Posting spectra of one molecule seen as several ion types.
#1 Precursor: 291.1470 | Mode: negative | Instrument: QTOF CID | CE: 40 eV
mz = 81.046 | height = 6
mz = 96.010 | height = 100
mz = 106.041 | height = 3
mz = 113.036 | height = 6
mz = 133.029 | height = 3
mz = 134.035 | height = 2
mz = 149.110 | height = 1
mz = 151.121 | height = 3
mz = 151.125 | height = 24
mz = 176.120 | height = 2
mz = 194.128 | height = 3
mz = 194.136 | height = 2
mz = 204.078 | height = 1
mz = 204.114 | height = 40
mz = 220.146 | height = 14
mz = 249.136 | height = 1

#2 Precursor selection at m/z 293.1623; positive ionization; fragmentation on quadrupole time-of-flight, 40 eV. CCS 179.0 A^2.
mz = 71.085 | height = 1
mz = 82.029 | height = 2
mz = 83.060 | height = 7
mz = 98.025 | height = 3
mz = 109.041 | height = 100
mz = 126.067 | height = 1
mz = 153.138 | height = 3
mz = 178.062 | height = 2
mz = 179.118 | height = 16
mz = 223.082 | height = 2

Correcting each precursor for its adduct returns 292.1543 from 291.1470 as [M-H]-; 292.1550 from 293.1623 as [M+H]+.
Formula	C14H20N4O3
Fragments	from the [M+H]+ precursor, 179.118 C10H15N2O+; 109.041 C5H5N2O+; 83.060 C4H7N2+
Smiles	Cc1c(C(=O)NC2CC(=O)NC2=O)cnn1CCC(C)C
